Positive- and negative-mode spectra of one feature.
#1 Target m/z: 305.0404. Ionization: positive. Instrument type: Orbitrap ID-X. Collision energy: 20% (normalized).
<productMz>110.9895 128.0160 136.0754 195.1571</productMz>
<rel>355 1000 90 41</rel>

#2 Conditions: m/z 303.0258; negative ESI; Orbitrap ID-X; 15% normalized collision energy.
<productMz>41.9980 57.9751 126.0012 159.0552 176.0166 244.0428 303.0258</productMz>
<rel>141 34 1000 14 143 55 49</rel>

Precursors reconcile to 304.0331 from 305.0404 as [M+H]+; 304.0331 from 303.0258 as [M-H]-.
Assigned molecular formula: C14H12N2O2S2. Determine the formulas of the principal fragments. from the [M-H]- precursor, 176.0166 C9H6NOS-, 126.0012 C5H4NOS-, 57.9751 CNS-, 41.9980 CNO-. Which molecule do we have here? N-[(3-acetylphenyl)carbamothioyl]thiophene-2-carboxamide. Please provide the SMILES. CC(=O)c1cccc(NC(=S)NC(=O)c2cccs2)c1.
